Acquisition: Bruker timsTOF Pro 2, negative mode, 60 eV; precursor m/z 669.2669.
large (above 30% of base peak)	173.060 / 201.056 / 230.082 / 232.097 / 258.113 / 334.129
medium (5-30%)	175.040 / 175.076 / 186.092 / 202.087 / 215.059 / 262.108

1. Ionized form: [2M-H]-
2. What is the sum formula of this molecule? C17H21NO6
3. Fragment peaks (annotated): 334.129 C17H20NO6-, 258.113 C15H16NO3-, 230.082 C13H12NO3-
4. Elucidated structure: COCCN(CC(=O)O)C(=O)C1CC1c1ccc2c(c1)OCCO2
